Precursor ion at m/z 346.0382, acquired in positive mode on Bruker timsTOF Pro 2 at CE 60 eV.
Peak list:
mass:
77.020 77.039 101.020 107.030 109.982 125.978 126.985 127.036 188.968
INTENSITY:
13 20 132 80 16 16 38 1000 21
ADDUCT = [M+H]+
FORMULA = C14H13F2NO3S2
SMILES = CN(Cc1ccc(F)c(F)c1)C(=O)c1sccc1S(C)(=O)=O
